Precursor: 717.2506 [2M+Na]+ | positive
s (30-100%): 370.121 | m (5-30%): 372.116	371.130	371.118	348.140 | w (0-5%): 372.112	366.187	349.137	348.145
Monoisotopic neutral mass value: 347.1304
Provide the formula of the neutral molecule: C17H21N3O3S
Report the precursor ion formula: C34H42N6NaO6S2+
Which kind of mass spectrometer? Bruker timsTOF Pro 2
Energy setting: 20 eV
Collision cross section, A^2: 263.4
